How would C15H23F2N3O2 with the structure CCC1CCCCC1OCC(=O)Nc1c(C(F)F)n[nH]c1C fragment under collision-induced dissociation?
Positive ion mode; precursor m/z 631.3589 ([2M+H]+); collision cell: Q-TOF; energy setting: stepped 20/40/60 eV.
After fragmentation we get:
69.070/5 C5H9+
111.118/9 C8H15+
128.063/5
136.051/4 C6H6N3O+
140.062/5 C6H7FN3+
168.057/41 C7H7FN3O+
186.068/100 C7H9FN3O2+
206.074/68 C7H10F2N3O2+
316.184/95 C15H24F2N3O2+
CCS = 254.8
